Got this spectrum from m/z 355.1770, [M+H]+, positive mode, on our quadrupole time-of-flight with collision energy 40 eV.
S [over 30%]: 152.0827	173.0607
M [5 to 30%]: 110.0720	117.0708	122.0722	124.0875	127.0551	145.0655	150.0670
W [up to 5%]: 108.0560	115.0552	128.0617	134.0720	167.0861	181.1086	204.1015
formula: C19H22N4O3
smiles: CCc1c(C(=O)N(C)CC2OCCC2c2ncn[nH]2)oc2ccccc12
